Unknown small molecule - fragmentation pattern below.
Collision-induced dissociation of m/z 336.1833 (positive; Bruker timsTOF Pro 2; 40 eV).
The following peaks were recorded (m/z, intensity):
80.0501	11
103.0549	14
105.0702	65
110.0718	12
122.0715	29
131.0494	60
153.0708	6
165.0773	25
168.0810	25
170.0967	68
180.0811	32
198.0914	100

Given [M+H]+, one obtains M = 336.1833 - 1.0073 = 335.1760 Da.
10 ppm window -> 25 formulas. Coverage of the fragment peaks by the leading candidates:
C16H22FN5O2 +0.8 ppm, 93%
C11H23ClFN9 +3.4 ppm, 88%
C19H21N5O +4.2 ppm, 99%
C16H25N5OS -5.8 ppm, 92%
Top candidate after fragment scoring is C19H21N5O at +4.2 ppm with RDBE 12.
MS2 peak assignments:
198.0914 C13H12NO+, loss of C6H10N4
180.0811 C13H10N+, loss of C6H12N4O
170.0967 C12H12N+, loss of C7H10N4O
168.0810 C12H10N+, loss of C7H12N4O
165.0773 C7H9N4O+, loss of C12H13N
122.0715 C6H8N3+, loss of C13H14N2O
110.0718 C5H8N3+, loss of C14H14N2O
105.0702 C8H9+, loss of C11H13N5O
103.0549 C8H7+, loss of C11H15N5O
Which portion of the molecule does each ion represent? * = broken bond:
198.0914 *C(=O)c1cccn1CCc1ccccc1
170.0967 *c1cccn1CCc1ccccc1
168.0810 *c1cccn1CCc1ccccc1
165.0773 *C(=O)NCc1nnc2n1CCC2
The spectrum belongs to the C19H21N5O compound O=C(NCc1nnc2n1CCC2)c1cccn1CCc1ccccc1.
